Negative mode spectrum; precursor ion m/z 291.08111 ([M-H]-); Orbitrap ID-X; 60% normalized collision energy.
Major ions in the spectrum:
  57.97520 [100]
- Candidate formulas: C14H16N2O3S (+0.8 ppm), C10H19ClF2O5 (-1.8 ppm), C13H18ClFO4 (+2.1 ppm), C10H20F3O2PS (+3.5 ppm), C11H14F2N2O5 (+4.5 ppm); 24 CHNOPSFCl formulas within 5 ppm
- MolecularFormula: C14H16N2O3S
- Major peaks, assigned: 57.97520 CNS-
- Class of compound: Organoheterocyclic compounds > Diazines > Pyrimidines and pyrimidine derivatives
- Which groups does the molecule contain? ester, phenol, thiol, benzene ring
- In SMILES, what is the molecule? CCOC(=O)C1=C(C)NC(S)=NC1c1cccc(O)c1
- Which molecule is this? (S)-Monastrol
